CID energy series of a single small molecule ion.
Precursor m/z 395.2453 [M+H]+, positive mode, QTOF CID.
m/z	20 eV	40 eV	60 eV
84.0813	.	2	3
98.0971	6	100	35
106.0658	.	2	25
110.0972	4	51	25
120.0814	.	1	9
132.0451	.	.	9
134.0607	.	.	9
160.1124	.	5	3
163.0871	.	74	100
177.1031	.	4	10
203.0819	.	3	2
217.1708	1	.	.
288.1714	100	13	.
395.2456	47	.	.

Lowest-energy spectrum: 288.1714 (C16H22N3O2+) on top. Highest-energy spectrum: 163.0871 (C9H11N2O+) on top.
1. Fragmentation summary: 288.1714 C16H22N3O2+, 163.0871 C9H11N2O+, 110.0972 C7H12N+, 106.0658 C7H8N+, 98.0971 C6H12N+
2. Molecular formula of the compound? C23H30N4O2
3. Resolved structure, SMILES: CNC(=O)c1cccc(NC(=O)C(C)N2CCC(N(C)c3ccccc3)CC2)c1
